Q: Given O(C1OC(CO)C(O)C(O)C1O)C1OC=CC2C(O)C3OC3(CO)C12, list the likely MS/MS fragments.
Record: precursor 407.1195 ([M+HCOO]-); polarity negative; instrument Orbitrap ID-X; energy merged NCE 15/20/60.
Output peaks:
407.119 11
361.113 44
199.061 100
181.050 19
169.050 35
163.040 9
137.024 8
127.040 11
97.029 10
85.029 12
44.998 55
